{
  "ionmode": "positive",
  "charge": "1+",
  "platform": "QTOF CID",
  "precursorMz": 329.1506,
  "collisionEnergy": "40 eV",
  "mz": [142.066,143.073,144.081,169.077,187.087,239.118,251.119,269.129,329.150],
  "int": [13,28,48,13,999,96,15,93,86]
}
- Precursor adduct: [M+H]+
- Best-fit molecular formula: C18H20N2O4
- Enter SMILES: Cc1ccc2cc(C(=O)NC3(CC(=O)O)CCOCC3)ccc2n1
- Annotated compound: 2-[4-(2-methylquinoline-6-amido)oxan-4-yl]acetic acid
